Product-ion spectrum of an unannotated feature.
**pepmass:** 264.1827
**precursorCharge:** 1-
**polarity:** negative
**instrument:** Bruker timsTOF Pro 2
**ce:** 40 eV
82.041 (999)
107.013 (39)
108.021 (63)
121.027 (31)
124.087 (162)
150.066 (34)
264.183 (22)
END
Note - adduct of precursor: [M-H]-. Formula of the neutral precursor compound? C13H23N5O. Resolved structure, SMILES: CCCn1nccc1NC(=O)N1CCN(C)CC1C. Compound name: 2,4-dimethyl-N-(1-propyl-1H-pyrazol-5-yl)piperazine-1-carboxamide.
